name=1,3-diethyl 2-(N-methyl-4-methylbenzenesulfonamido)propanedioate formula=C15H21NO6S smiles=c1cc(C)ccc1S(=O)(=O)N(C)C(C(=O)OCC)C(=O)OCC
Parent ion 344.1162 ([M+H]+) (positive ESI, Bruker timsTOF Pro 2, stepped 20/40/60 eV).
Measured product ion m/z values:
- SHORT: 201.0627, 142.0483
- MEDIUM: 188.0924, 143.0570, 116.0699, 115.0642
- TALL: 91.0545, 270.0806, 155.0161
Collision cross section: 183.7
